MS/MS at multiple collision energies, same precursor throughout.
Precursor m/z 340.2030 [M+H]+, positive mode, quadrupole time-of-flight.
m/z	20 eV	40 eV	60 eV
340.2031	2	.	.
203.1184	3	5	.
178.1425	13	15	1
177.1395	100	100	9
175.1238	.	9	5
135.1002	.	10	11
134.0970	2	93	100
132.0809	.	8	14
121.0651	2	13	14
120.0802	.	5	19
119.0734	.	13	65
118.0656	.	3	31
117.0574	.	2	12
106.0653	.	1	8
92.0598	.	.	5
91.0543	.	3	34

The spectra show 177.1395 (C11H17N2+) as the strongest signal at low energy, with 134.0970 (C9H12N+) taking its place at high energy.
1. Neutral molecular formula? C20H25N3O2
2. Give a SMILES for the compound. COc1cccc(CNC(=O)N2CCN(c3ccccc3C)CC2)c1
3. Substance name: N-[(3-methoxyphenyl)methyl]-4-(2-methylphenyl)piperazine-1-carboxamide
